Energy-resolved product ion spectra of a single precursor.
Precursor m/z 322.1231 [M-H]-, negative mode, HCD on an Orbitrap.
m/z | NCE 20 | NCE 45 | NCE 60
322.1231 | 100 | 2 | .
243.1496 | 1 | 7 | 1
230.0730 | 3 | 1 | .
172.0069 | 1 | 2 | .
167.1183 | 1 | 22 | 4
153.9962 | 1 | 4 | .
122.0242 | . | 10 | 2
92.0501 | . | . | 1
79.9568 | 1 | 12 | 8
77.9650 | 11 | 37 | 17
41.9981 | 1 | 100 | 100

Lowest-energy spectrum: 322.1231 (C15H20N3O3S-) on top. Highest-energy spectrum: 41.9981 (CNO-) on top.
fragments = 167.1183 C9H15N2O-; 79.9568 O3S-; 77.9650 NO2S-; 41.9981 CNO-
formula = C15H21N3O3S
smiles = O=C(NS(=O)(=O)Cc1ccccn1)C1CC1C1CCNCC1
